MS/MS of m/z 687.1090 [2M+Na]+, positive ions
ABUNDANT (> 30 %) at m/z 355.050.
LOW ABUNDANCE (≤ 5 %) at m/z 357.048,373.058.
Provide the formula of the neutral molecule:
C13H17ClN2O4S
Which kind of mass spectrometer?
Bruker timsTOF Pro 2
Collision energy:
60 eV
CCS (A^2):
251.5
